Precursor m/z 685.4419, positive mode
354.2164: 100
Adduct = [2M+Na]+
Neutral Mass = 331.2260
Formula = C19H29N3O2
Instrument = Bruker timsTOF Pro 2
Collision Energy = 40 eV
Ccs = 262.7
